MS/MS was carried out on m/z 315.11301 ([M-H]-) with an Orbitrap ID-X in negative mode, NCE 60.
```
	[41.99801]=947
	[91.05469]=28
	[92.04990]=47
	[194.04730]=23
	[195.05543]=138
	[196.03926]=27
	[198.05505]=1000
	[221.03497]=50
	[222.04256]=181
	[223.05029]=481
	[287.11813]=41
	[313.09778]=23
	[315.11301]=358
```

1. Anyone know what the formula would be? C20H16N2O2
2. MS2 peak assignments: 287.11813 C19H15N2O-, 223.05029 C13H7N2O2-, 195.05543 C12H7N2O-, 92.04990 C6H6N-, 41.99801 CNO-
3. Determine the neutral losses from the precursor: CO (carbon monoxide) to 287.11813
4. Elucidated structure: Cc1cccc(C(=O)Nc2ccc(C(=O)c3ccncc3)cc2)c1
